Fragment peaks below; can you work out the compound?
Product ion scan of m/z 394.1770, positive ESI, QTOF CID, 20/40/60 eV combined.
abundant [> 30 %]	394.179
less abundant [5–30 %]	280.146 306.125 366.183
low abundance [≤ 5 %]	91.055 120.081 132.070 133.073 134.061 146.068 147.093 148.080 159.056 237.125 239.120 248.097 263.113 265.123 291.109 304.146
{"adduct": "[M+H]+", "formula": "C22H23N3O4", "smiles": "COc1ccc(-c2cc(NC(=O)C3COCCO3)n(-c3cccc(C)c3)n2)cc1", "name": "N-[3-(4-methoxyphenyl)-1-(3-methylphenyl)-1H-pyrazol-5-yl]-1,4-dioxane-2-carboxamide"}
